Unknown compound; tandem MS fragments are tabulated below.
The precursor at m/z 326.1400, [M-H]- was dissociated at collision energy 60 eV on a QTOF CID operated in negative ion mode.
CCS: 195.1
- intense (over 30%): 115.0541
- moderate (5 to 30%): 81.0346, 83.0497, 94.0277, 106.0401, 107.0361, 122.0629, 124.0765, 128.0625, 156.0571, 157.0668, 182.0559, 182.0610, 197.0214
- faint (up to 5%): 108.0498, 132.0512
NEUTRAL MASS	327.1471
FORMULA	C19H21NO4
RDBE	10
SMILES	Cc1ccc(C(C)NC(=O)CC2(C(=O)O)Cc3ccccc3C2)o1
